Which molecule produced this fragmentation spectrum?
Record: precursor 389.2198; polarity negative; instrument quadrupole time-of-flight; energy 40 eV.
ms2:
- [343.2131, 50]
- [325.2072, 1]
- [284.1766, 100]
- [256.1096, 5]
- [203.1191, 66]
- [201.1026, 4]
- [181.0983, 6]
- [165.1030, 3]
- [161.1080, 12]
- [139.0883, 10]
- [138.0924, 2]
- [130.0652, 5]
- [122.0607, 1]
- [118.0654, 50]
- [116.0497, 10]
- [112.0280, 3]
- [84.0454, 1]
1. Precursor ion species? [M+HCOO]-
2. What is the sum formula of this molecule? C19H28N4O2
3. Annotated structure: O=C(N)CN(CC(=O)NCCN1CCc2ccccc21)C1CCCC1
